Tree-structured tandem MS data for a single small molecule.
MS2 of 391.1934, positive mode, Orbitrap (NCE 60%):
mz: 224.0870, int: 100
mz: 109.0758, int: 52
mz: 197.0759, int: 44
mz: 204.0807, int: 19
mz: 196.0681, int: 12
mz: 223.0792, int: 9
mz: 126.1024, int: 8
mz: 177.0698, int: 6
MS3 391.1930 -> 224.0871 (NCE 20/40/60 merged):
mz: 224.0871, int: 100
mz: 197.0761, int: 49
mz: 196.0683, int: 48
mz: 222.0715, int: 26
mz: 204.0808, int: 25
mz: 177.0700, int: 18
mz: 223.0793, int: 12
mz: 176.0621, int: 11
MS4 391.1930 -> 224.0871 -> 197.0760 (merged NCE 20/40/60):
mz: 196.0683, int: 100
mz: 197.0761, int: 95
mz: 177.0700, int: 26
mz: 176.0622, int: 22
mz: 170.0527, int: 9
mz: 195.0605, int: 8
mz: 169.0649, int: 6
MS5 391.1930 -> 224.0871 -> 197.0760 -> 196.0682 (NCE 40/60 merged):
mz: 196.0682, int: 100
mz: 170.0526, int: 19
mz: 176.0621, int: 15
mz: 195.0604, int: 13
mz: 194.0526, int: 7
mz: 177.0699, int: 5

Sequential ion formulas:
C23H24FN4O+ -(C8H13N3O)-> C15H11FN+ -(CHN)-> C14H10F+ -(H)-> C14H9F+
1. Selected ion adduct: [M+H]+
2. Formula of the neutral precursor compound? C23H23FN4O
3. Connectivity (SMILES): Cn1cc(CCNC(=O)CCc2c(-c3ccccc3)[nH]c3ccc(F)cc23)cn1
